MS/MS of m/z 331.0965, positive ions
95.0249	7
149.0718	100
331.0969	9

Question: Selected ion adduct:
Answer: [M+H]+
Question: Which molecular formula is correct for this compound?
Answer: C16H15ClN4O2
Question: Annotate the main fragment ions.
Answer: 149.0718 C8H9N2O+
Question: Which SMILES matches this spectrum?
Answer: COc1c(Cl)cccc1-c1noc(-c2cnn(CC3CC3)c2)n1
Question: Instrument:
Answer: Bruker timsTOF Pro 2
Question: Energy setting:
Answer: 20 eV
Question: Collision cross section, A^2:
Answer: 177.1
